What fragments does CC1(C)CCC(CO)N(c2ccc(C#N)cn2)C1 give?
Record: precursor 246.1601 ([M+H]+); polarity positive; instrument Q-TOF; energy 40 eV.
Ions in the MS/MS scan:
81.071 | 17 <C6H9+>
103.029 | 58 <C6H3N2+>
109.102 | 24 <C8H13+>
120.056 | 100 <C6H6N3+>
132.056 | 96 <C7H6N3+>
144.056 | 78 <C8H6N3+>
146.072 | 34 <C8H8N3+>
157.064 | 17
158.072 | 77 <C9H8N3+>
172.087 | 38 <C10H10N3+>
214.134 | 22 <C13H16N3+>
228.150 | 73 <C14H18N3+>
